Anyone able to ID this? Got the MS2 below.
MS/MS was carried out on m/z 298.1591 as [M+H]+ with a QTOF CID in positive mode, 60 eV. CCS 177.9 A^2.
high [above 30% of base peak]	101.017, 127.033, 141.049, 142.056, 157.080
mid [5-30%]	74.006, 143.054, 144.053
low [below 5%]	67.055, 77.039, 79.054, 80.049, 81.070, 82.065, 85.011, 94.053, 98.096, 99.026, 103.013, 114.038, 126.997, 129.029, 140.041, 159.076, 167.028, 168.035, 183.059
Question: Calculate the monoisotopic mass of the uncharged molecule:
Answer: 297.1511
Question: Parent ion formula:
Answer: C14H24N3O2S+
Question: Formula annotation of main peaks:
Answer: 183.059 C8H11N2OS+; 168.035 C7H8N2OS+; 157.080 C7H13N2S+; 142.056 C6H10N2S+; 141.049 C6H9N2S+; 126.997 C4H3N2OS+; 101.017 C3H5N2S+
Question: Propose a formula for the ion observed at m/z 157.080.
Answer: C7H13N2S+
Question: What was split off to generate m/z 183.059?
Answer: C6H13NO
Question: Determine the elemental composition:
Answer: C14H23N3O2S
Question: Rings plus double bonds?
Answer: 5
Question: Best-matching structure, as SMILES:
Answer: CC(C)(C)c1cnc(NC(=O)NC2CC(O)C2(C)C)s1
